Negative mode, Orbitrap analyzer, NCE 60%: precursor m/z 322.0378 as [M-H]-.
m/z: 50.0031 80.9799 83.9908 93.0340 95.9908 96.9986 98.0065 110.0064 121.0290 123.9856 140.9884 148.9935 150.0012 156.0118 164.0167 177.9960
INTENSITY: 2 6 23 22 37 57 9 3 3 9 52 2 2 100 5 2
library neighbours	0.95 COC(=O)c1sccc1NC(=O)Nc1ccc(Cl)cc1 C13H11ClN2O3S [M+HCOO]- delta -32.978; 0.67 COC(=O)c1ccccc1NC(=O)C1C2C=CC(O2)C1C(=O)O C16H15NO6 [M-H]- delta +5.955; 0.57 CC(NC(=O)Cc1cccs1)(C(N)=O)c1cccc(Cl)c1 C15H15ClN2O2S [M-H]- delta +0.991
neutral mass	323.0464
formula	C14H13NO6S
fragments	156.0118 C6H6NO2S-, 140.9884 C5H3NO2S-, 96.9986 C4H3NS-
smiles	COC(=O)c1sccc1NC(=O)C1C2C=CC(O2)C1C(=O)O
